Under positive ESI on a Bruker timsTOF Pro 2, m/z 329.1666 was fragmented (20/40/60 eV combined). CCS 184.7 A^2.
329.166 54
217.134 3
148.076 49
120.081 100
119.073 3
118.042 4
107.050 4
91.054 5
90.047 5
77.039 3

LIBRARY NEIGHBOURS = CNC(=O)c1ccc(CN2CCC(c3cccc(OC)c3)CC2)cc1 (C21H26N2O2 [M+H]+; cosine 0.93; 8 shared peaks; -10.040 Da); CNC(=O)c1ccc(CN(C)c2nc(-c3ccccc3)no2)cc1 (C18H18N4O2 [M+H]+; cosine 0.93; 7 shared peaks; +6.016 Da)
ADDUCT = [M+H]+
CANDIDATE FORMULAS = C10H24N4O8 (-0.3 ppm), C13H27Cl2FN4 (-1.1 ppm), C10H23F2N6O2P (+1.5 ppm), C19H21FN2O2 (+1.9 ppm), C9H22F2N8OS (-3.7 ppm); 43 CHNOPSFCl formulas within 10 ppm
FORMULA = C19H21FN2O2
DIAGNOSTIC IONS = 91.054 = benzyl/tropylium; 77.039 = phenyl
SMILES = c1cc(C(=O)NC)ccc1CN1CCC(Oc2ccc(F)cc2)C1
